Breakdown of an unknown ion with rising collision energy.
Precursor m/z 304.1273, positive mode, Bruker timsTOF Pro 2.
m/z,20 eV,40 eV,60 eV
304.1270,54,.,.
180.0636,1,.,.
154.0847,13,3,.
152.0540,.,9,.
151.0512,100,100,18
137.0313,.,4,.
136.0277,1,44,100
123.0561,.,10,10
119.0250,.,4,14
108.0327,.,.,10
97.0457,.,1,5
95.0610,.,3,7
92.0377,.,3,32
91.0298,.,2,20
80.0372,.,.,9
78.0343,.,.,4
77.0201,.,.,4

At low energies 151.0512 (C7H7N2O2+) dominates the spectrum; 136.0277 (C6H4N2O2+) does so at high energies.
Adduct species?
[M+H]+
Identify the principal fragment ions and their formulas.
154.0847 C6H11F3N+; 151.0512 C7H7N2O2+; 136.0277 C6H4N2O2+
Give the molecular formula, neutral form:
C13H16F3N3O2
Write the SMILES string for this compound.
COc1ncccc1NC(=O)N1CCCC(C(F)(F)F)C1
